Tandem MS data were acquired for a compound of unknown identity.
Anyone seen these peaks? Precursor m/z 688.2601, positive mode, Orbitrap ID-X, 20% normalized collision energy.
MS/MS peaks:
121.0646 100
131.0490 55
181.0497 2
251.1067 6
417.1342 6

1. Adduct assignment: [M+NH4]+
2. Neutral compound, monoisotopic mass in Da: 670.2262
3. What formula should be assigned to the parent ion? C34H42NO14+
4. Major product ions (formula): 417.1342 C25H21O6+; 251.1067 C17H15O2+; 131.0490 C9H7O+; 121.0646 C8H9O+
5. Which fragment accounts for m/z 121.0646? C8H9O+
6. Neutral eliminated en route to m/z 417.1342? C9H21NO8
7. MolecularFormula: C34H38O14
8. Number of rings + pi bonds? 16
9. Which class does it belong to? Prenol lipids / Terpene glycosides
10. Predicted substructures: ester; phenol; alcohol; methoxy; glycoside; benzene ring
11. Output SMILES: C(=O)(OC)C1=COC(OC2OC(CO)C(O)C(O)C2O)C(=CCOC(=O)C=Cc2ccccc2)C1CC(=O)OCCc1ccc(O)cc1
